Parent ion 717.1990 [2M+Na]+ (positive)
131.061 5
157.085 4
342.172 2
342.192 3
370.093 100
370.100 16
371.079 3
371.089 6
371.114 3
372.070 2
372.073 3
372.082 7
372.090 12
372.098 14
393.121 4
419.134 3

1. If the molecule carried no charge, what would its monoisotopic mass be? 347.1037
2. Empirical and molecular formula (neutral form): C17H18ClN3O3
3. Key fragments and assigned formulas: 131.061 C8H7N2+
4. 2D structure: c1cc(Cl)oc1C(=O)NCC(=O)N1CCN(c2ccccc2)CC1
5. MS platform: Bruker timsTOF Pro 2
6. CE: 60 eV
7. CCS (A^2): 271.1
